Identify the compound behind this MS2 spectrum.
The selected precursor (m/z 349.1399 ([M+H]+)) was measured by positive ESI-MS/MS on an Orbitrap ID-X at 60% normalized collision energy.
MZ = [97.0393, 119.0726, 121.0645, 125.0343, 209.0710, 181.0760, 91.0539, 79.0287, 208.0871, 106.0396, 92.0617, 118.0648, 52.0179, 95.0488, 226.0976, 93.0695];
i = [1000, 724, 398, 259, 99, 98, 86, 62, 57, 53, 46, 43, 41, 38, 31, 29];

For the [M+H]+ case the neutral comes to 349.1399 - 1.0073 = 348.1326 Da.
5 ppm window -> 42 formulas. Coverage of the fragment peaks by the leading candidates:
C10H20N8O4S -0.6 ppm, 100%
C18H16N6O2 -2.4 ppm, 100%
C10H18ClFN10O -3.3 ppm, 100%
C11H21N6O5P +4.4 ppm, 100%
Tied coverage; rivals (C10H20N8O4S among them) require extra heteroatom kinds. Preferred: C18H16N6O2, -2.4 ppm, RDBE 14.
Candidate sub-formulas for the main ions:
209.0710 C13H9N2O+, loss of C5H8N4O
208.0871 C13H10N3+, loss of C5H7N3O2
119.0726 C8H9N+, loss of C10H8N5O2
91.0539 C7H7+, loss of C11H10N6O2; benzyl/tropylium
79.0287 C4H3N2+, loss of C14H14N4O2
Spectrum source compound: O=C(NCc1cccc(CNC(=O)c2cnccn2)c1)c1cnccn1, C18H16N6O2.
Exact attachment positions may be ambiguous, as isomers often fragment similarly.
